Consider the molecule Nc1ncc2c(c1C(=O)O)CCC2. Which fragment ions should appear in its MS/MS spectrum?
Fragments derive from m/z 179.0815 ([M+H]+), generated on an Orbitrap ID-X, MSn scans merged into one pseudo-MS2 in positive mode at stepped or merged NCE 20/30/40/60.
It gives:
strong (>30%): 106.0651 [C7H8N+] 133.0760 [C8H9N2+] 161.0709 [C9H9N2O+] 179.0813 [C9H11N2O2+]
medium (5-30%): 42.0338 51.0229 65.0385 77.0385 79.0542 89.0385 92.0494 [C6H6N+] 95.0491 105.0447 [C6H5N2+] 116.0495 [C8H6N+] 151.0865 [C8H11N2O+]
weak (<5%): 78.0338 [C5H4N+]
